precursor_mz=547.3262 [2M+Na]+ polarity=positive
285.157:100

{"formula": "C15H22N2O2", "precursor_ion": "C30H44N4NaO4+", "instrument": "Bruker timsTOF Pro 2", "collision_energy": "stepped 20/40/60 eV", "ccs": "232.3"}
